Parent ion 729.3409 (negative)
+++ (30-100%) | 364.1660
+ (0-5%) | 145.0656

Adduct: [2M-H]-
Formula: C21H23N3O3
Smiles: O=C(NC1CCCc2c(O)cccc21)c1cccc(C(=O)N2CCCC2)n1
Instrument: Bruker timsTOF Pro 2
Collision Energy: 20/40/60 eV combined
Ccs: 267.5
